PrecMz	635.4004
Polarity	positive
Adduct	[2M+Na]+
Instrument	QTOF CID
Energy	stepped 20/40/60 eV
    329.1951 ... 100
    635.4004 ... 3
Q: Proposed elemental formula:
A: C16H26N4O2
Q: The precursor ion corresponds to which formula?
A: C32H52N8NaO4+
Q: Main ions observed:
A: 329.1951 C16H26N4NaO2+
